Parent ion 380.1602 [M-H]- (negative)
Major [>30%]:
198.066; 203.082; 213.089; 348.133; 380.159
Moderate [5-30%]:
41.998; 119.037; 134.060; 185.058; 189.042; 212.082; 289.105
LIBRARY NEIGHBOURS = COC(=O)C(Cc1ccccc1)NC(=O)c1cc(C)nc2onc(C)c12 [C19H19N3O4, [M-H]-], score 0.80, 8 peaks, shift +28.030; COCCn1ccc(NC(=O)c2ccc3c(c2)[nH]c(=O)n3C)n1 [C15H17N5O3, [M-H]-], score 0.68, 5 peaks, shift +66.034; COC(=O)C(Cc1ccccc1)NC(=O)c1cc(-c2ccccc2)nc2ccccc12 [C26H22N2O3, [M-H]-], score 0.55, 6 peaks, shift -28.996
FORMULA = C21H23N3O4
NAME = EiM08-20111
SMILES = COC(=O)C(Cc1ccccc1)NC(=O)c1cc(C(C)C)nc2onc(C)c12
INSTRUMENT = Orbitrap ID-X
COLLISION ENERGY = NCE 20/30/60 merged
